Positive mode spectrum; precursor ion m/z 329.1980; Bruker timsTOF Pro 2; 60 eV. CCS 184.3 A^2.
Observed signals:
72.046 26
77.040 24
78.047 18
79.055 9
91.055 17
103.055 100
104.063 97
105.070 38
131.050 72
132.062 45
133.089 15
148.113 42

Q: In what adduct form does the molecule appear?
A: [M+H]+
Q: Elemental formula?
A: C18H24N4O2
Q: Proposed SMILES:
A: CC(NC1CC(O)C1n1cccn1)c1ccc(C(=O)N(C)C)cc1
